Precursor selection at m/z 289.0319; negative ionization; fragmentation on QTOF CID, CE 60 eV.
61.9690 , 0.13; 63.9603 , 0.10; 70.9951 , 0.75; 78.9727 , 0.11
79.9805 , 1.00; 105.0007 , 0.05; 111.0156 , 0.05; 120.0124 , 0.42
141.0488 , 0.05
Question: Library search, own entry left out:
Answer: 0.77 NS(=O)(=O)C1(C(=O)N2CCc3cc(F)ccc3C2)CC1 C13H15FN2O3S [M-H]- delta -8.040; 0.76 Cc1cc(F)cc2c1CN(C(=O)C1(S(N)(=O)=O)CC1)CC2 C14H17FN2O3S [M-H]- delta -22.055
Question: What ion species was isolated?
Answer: [M-H]-
Question: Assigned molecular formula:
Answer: C10H14N2O4S2
Question: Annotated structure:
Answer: Cc1sc(CCNS(=O)(=O)C2CC2)nc1C(=O)O
Question: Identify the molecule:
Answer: 2-(2-cyclopropanesulfonamidoethyl)-5-methyl-1,3-thiazole-4-carboxylic acid
